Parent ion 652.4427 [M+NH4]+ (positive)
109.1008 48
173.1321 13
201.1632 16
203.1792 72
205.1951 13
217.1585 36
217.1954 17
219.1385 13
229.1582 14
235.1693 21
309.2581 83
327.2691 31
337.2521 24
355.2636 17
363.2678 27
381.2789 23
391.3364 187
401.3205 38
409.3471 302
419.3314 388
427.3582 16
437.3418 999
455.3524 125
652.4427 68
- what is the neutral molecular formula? C36H58O9
- The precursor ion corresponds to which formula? C36H62NO9+
- Peak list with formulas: 437.3418 C30H45O2+, 419.3314 C30H43O+, 409.3471 C29H45O+
- What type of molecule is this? Cucurbitacins
- Canonical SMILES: CC(CC=CC(C)(C)O)C1CCC2(C)C3C(OC4OC(CO)C(O)C(O)C4O)C=C4C(CCC(O)C4(C)C)C3(C=O)CCC12C
- Which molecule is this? Momordicoside L
- Main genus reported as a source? Momordica
- MS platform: Orbitrap ID-X
- Collision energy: NCE 15%
